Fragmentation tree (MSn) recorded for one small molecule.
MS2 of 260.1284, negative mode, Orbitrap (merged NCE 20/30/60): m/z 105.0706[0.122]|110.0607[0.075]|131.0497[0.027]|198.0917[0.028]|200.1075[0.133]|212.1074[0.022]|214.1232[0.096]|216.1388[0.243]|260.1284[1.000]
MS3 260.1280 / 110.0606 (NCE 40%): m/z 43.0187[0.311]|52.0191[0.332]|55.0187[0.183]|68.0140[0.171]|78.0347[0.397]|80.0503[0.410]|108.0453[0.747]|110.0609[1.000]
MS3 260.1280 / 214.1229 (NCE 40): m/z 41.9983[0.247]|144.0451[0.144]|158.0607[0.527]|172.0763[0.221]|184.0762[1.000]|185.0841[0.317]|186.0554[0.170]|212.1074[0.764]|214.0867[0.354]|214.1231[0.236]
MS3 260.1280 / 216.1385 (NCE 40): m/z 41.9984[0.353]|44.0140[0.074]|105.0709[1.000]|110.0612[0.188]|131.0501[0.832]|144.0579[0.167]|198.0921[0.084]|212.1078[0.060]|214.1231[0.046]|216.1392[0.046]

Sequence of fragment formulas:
C15H18NO3-, minus C9H10O2 gives C6H8NO-
C15H18NO3-, minus CH2O2 gives C14H16NO-
C15H18NO3-, minus CO2 gives C14H18NO-
ADDUCT	[M-H]-
FORMULA	C15H19NO3
SMILES	Cc1cccc(C(=O)N2CCCCC2C(=O)O)c1C
NAME	1-(2,3-DIMETHYLBENZOYL)PIPERIDINE-2-CARBOXYLIC ACID
